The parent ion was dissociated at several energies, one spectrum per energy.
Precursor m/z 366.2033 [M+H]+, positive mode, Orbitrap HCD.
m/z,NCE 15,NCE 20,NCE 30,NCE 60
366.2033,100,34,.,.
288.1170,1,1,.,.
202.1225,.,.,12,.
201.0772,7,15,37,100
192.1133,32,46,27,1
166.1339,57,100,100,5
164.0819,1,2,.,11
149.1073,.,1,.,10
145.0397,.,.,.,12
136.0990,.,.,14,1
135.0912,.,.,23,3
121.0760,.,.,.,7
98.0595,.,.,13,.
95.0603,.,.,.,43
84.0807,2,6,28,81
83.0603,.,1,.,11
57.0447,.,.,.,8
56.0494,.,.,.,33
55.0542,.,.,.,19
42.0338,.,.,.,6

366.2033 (C19H24N7O+) rules the low-energy spectrum, and 201.0772 (C10H9N4O+) rules the high-energy one.
Formula	C19H23N7O
Smiles	Cc1[nH]ncc1C1CCN(C(=O)Nc2cccc(-c3ncn(C)n3)c2)CC1
